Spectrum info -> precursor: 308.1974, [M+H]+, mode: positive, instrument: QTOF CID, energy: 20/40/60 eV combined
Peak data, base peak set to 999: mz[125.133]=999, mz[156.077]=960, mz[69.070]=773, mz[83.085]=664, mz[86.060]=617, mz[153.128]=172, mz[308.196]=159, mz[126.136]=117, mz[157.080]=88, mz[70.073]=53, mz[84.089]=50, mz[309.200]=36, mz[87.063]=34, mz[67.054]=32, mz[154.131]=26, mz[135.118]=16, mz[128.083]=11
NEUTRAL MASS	307.1896
CANDIDATE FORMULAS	C16H25N3O3 (+1.7 ppm), C14H30NO4P (-3.7 ppm), C15H30ClNO3 (-4.2 ppm), C11H26ClN7O (+4.5 ppm), C10H26N7O2P (+5.1 ppm); 14 CHNOPSFCl formulas within 10 ppm
FORMULA	C16H25N3O3
FRAGMENTS	156.077 C6H10N3O2+, 125.133 C9H17+, 86.060 C4H8NO+, 83.085 C6H11+, 69.070 C5H9+
SMILES	CCC(CC1CCCC1)C(=O)N1CCOCC1c1ncon1
